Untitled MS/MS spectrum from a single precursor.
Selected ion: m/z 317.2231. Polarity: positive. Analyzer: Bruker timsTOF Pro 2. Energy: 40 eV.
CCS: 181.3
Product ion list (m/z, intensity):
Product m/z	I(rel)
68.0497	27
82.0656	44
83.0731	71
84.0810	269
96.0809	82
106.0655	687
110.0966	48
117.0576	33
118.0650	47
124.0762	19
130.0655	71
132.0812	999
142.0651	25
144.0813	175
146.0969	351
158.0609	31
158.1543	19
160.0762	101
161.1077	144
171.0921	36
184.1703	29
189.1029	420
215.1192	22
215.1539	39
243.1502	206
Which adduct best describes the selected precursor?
[M+H]+
Determine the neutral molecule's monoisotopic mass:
316.2151
The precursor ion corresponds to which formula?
C19H29N2O2+
Base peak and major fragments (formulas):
189.1029 C11H13N2O+; 132.0812 C9H10N+; 106.0655 C7H8N+
Which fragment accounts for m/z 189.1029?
C11H13N2O+
Precursor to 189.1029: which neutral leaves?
C8H16O
Characteristic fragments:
84.0810 = tetrahydropyridinium (piperidine type)
Q: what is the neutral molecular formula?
C19H28N2O2
Double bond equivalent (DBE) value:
7
Functional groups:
lactam; tertiary amine; benzene ring; piperidine
Deduced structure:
CC(C)COC1CCN(C2CCc3ccccc3NC2=O)CC1
